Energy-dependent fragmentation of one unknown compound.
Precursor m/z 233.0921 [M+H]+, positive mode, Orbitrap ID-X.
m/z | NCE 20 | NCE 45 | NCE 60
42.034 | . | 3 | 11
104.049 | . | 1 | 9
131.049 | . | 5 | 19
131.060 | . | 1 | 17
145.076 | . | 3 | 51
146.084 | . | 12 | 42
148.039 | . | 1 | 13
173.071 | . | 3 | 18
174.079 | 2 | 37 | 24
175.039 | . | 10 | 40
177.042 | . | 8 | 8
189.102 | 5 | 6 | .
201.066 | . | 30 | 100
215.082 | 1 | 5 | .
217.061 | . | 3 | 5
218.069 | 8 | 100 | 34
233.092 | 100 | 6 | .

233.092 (C12H13N2O3+) rules the low-energy spectrum, and 201.066 (C11H9N2O2+) rules the high-energy one.
formula: C12H12N2O3
smiles: COc1ccc(C(=O)O)cc1-c1ccn(C)n1
name: 4-methoxy-3-(1-methyl-1H-pyrazol-3-yl)benzoic acid
